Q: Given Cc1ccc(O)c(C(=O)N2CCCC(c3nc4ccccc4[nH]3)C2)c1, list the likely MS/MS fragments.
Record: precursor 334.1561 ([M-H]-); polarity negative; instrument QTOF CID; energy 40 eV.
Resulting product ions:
(107.0493 3) <C7H7O-> / (131.0618 6) <C8H7N2-> / (132.0456 11) <C8H6NO-> / (150.0560 16) <C8H8NO2-> / (170.0845 3) <C11H10N2-> / (171.0922 12) <C11H11N2-> / (183.0916 6) <C12H11N2-> / (200.1191 100) <C12H14N3->
Ion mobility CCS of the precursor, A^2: 193.3
